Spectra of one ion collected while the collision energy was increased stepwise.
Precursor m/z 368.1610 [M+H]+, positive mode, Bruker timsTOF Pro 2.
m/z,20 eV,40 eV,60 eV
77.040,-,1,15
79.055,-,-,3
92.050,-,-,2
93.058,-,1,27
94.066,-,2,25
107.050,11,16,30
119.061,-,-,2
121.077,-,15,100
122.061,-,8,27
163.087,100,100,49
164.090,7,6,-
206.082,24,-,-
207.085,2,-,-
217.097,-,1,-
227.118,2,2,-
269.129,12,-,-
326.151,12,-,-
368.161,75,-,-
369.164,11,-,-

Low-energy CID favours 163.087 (C9H11N2O+), whereas high-energy CID favours 121.077 (C7H9N2+).
Note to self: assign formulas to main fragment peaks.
326.151 C18H20N3O3+; 269.129 C16H17N2O2+; 206.082 C11H12NO3+; 163.087 C9H11N2O+; 122.061 C7H8NO+; 121.077 C7H9N2+; 107.050 C7H7O+; 94.066 C6H8N+
What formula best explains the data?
C20H21N3O4
Top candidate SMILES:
CC(=O)Nc1ccc(N2CC(C(=O)NCc3cccc(O)c3)CC2=O)cc1
